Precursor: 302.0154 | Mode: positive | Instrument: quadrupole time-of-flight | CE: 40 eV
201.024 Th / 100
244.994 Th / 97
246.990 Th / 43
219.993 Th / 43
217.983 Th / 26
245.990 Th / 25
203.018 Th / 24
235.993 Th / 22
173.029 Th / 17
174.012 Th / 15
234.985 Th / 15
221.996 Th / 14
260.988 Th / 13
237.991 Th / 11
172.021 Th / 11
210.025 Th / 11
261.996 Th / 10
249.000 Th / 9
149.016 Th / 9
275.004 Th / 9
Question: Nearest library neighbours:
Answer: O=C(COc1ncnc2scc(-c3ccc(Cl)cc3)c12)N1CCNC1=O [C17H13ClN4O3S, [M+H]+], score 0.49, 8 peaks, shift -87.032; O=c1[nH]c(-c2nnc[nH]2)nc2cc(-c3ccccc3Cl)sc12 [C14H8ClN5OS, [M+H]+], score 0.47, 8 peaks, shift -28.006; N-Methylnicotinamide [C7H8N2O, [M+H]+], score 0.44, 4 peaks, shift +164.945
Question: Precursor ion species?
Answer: [M+H]+
Question: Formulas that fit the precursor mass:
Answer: C14H8ClN3OS (+1.5 ppm), C10H9FN3O3PS (-1.7 ppm), C11H3F4N3O3 (-9.7 ppm); 60 CHNOPSFCl formulas within 10 ppm
Question: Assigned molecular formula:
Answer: C14H8ClN3OS
Question: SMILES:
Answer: N#CCn1cnc2scc(-c3ccc(Cl)cc3)c2c1=O
